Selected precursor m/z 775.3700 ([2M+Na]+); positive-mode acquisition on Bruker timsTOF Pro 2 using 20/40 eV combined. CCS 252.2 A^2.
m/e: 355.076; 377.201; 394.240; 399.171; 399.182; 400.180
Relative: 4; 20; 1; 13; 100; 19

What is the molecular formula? C19H25FN4O3.
